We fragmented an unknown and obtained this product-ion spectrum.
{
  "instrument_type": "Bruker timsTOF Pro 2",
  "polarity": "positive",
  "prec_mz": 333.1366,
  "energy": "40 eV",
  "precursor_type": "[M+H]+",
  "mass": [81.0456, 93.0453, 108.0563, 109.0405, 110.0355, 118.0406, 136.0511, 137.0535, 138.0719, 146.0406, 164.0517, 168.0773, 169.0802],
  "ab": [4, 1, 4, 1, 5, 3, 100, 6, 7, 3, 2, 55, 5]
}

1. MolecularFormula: C16H17FN4O3
2. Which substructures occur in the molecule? amide, methoxy, benzene ring, pyrazole, aryl fluoride
3. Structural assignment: COCCn1ccc(NC(=O)C(=O)N2CCc3cccc(F)c32)n1
4. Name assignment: 2-(7-fluoro-2,3-dihydro-1H-indol-1-yl)-N-[1-(2-methoxyethyl)-1H-pyrazol-3-yl]-2-oxoacetamide
